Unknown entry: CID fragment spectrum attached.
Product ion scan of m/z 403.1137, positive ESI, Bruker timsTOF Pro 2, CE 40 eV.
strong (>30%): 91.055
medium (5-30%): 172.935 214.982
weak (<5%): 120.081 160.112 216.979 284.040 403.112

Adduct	[M+H]+
Neutral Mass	402.1055
Precursor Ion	C19H24BrN4O+
Fragments	214.982 C7H8BrN2O+; 172.935 C4H2BrN2O+; 91.055 C7H7+
Diagnostic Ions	91.055 = benzyl/tropylium
Formula	C19H23BrN4O
Rdbe	10
Groups	amide, tertiary amine, benzene ring, pyrazole, aryl bromide
Smiles	CC(C)n1cc(Br)c(C(=O)N2CC3(CN(Cc4ccccc4)C3)C2)n1
